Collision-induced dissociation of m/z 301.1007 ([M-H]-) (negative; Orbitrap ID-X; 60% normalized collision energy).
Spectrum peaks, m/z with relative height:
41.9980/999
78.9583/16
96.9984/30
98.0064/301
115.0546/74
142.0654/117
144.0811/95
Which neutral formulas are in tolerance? C16H18N2O2S (-3.1 ppm), C8H17ClF2N6O2 (+3.4 ppm), C7H17F2N6O3P (+4.0 ppm); 25 CHNOPSFCl formulas within 5 ppm. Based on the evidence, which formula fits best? C16H18N2O2S. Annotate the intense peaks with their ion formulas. 144.0811 C10H10N-, 142.0654 C10H8N-, 115.0546 C9H7-, 98.0064 C4H4NS-, 41.9980 CNO-. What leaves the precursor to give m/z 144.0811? C6H7NO2S. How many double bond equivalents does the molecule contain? 9. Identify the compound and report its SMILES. COC1(CNC(=O)Nc2cccs2)Cc2ccccc2C1.
